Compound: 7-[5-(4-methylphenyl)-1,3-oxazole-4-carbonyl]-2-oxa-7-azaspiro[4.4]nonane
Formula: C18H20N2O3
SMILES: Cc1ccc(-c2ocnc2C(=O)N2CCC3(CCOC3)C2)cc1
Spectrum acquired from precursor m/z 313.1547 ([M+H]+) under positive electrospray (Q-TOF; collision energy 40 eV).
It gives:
ProductMz: 91.055, 103.055, 119.050, 130.066, 131.050, 158.061, 176.072, 186.056, 204.067
INTENSITY: 0.04, 0.23, 0.34, 1.00, 0.02, 0.91, 0.15, 0.99, 0.02
ann: C7H7+, -, C8H7O+, C9H8N+, -, C10H8NO+, C10H10NO2+, C11H8NO2+, C11H10NO3+
